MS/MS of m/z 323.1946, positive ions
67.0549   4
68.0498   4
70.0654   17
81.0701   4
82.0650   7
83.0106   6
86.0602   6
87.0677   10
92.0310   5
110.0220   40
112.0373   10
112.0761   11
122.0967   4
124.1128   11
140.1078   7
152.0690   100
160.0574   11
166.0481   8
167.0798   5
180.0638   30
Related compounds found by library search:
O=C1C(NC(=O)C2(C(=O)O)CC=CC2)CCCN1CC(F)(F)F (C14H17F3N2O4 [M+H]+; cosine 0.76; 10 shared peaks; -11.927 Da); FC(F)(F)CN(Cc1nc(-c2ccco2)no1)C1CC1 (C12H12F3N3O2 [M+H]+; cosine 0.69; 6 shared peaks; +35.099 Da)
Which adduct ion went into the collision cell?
[M+H]+
State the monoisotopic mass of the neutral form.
322.1868
Empirical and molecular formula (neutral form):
C15H25F3N2O2
Which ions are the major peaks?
180.0638 C7H9F3NO+; 160.0574 C7H8F2NO+; 152.0690 C6H9F3N+; 124.1128 C8H14N+; 112.0761 C6H10NO+; 112.0373 C3H5F3N+; 110.0220 C3H3F3N+; 70.0654 C4H8N+
Give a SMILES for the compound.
CC1(C)CC(NC2CCCN(CC(F)(F)F)C2=O)C(C)(C)O1
Instrument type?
Bruker timsTOF Pro 2
CE:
60 eV
Collision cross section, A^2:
173.0
